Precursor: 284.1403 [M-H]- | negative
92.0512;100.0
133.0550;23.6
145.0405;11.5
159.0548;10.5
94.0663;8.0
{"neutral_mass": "285.1477", "formula": "C16H19N3O2", "smiles": "CC(=O)Nc1cccc(C(=O)NCc2ccc(C)n2C)c1", "instrument": "Bruker timsTOF Pro 2", "collision_energy": "60 eV", "ccs": "172.3"}
